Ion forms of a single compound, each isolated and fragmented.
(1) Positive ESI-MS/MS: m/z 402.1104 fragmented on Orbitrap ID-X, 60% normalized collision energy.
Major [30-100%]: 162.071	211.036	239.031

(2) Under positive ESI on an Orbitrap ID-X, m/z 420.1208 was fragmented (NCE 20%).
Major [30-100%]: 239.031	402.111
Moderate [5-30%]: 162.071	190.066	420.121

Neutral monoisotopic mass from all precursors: 419.1137 from 402.1104 as [M+H-H2O]+, 419.1135 from 420.1208 as [M+H]+.
1. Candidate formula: C20H22FN3O2S2
2. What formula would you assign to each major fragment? from the [M+H-H2O]+ precursor, 239.031 C10H11N2OS2+, 211.036 C9H11N2S2+, 162.071 C10H9FN+
3. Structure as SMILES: C1(O)(c2ccc(F)cc2)CCN(C(=O)c2cc3sc(N(CC)CC)nc3s2)C1
